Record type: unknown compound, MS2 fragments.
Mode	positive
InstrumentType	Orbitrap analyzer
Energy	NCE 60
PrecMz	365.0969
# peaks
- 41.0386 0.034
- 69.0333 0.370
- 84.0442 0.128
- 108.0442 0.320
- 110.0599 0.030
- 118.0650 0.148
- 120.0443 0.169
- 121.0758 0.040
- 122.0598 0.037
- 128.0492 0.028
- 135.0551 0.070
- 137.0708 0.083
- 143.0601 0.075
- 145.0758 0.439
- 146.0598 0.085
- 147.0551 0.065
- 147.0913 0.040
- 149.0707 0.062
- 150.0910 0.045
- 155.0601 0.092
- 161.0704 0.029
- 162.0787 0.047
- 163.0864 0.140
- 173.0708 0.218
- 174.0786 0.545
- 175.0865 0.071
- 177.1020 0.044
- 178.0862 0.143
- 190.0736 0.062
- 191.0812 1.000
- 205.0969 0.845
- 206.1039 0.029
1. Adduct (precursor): [M+H]+
2. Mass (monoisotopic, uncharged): 364.0893
3. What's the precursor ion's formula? C17H18FN2O4S+
4. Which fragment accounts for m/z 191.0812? C10H11N2O2+
5. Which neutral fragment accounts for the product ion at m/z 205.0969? C6H5FO2S
6. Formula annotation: C17H17FN2O4S
7. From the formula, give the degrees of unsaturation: 10
8. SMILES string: COc1ccc(NS(=O)(=O)c2ccccc2F)cc1N1CCCC1=O
